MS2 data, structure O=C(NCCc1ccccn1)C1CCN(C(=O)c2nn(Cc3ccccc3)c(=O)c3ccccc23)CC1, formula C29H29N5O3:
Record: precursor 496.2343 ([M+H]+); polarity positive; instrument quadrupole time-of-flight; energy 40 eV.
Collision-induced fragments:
106.066 100
263.082 64
91.055 20
346.156 20
123.092 11
496.235 10
130.029 10
292.109 5
281.093 5
374.151 3
235.088 3
78.034 2
